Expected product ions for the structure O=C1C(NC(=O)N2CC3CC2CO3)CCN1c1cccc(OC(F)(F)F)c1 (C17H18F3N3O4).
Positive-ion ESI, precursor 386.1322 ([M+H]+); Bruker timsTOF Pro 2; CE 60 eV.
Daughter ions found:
80.049/6 (C5H6N+)
81.034/13 (C5H5O+)
82.029/100 (C4H4NO+)
82.065/14 (C5H8N+)
83.049/19 (C5H7O+)
95.029/10
98.060/48 (C5H8NO+)
100.076/57 (C5H10NO+)
103.055/12 (C8H7+)
104.050/5 (C7H6N+)
126.055/5 (C6H8NO2+)
130.065/34 (C9H8N+)
158.060/26 (C10H8NO+)
161.021/23 (C7H4F3O+)
188.032/68 (C8H5F3NO+)
189.031/14
190.048/65 (C8H7F3NO+)
201.039/12
216.063/32 (C10H9F3NO+)
244.059/18 (C11H9F3NO2+)
CCS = 191.3
